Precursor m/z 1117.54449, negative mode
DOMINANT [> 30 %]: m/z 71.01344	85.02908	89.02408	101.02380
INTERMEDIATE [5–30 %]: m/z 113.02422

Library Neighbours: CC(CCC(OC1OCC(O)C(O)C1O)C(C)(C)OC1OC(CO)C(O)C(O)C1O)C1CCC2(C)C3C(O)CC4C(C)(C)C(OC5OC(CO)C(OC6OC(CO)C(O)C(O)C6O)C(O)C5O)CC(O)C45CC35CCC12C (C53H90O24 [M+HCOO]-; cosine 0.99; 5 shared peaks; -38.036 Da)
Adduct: [M-H]-
Neutral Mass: 1118.5509
Formula: C54H86O24
Diagnostic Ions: 113.02422 = hexuronic-acid or hexose ring fragment
Smiles: CC1(C)CCC2(C(=O)OC3OC(CO)C(O)C(O)C3O)CCC3(C)C(=CCC4C5(C)CCC(OC6OC(C(=O)O)C(OC7OC(CO)C(O)C(O)C7O)C(O)C6OC6OC(CO)C(O)C(O)C6O)C(C)(C)C5CCC43C)C2C1
Reported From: Polyscias fruticosa
Instrument: Orbitrap ID-X
Collision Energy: 60% (normalized)
